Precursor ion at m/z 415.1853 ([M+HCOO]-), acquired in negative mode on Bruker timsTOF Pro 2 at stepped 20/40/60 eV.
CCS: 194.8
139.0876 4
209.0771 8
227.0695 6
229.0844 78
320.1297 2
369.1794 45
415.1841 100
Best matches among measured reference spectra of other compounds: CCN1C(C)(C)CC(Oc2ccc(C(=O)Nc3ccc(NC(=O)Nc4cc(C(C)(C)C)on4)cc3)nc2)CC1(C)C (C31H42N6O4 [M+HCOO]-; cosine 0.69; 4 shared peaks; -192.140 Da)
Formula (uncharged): C19H25F3N2O2
Which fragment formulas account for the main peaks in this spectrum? 369.1794 C19H24F3N2O2-; 229.0844 C12H12F3O-; 227.0695 C12H10F3O-
What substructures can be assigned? urea; benzene ring; trifluoromethyl
Annotation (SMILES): CC(NC(=O)NCC1(c2cccc(C(F)(F)F)c2)CCOCC1)C1CC1
Compound: 3-(1-cyclopropylethyl)-1-({4-[3-(trifluoromethyl)phenyl]oxan-4-yl}methyl)urea
